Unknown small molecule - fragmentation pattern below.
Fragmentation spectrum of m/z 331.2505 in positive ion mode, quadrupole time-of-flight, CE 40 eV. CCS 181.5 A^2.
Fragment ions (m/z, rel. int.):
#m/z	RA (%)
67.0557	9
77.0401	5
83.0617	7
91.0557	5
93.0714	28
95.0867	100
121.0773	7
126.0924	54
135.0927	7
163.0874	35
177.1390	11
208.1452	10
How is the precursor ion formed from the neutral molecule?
[M+H]+
Which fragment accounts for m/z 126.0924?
C7H12NO+
Deduce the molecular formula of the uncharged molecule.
C19H30N4O
Ring/double-bond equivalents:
7
Can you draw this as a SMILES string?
CCN1C(=O)CCC(CNC(C2CC2)C2CC2)C1c1nccn1C
